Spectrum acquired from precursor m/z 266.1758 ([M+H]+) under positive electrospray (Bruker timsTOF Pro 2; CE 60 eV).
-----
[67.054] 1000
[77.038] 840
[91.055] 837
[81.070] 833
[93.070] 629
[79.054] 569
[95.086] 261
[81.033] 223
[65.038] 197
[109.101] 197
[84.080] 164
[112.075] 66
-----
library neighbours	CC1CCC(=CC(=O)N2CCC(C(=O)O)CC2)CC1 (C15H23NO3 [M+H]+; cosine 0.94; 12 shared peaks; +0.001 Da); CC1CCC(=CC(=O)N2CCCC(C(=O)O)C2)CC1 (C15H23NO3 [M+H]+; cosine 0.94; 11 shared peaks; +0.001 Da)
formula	C15H23NO3
fragments	95.086 C7H11+; 93.070 C7H9+; 91.055 C7H7+; 81.070 C6H9+; 81.033 C5H5O+; 79.054 C6H7+; 77.038 C6H5+; 67.054 C5H7+
groups	carboxylic acid, amide, pyrrolidine
smiles	CC1CCC(=CC(=O)N2CCC(C)(C(=O)O)C2)CC1
